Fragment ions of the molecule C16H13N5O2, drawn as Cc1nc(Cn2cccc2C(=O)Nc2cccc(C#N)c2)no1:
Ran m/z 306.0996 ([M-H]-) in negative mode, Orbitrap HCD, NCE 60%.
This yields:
41.9980 [100]
117.0453 [68]
66.0344 [42]
167.0607 [6]
121.0401 [4]
192.0558 [4]
91.0296 [3]
210.0666 [3]
109.0402 [2]
143.0244 [2]
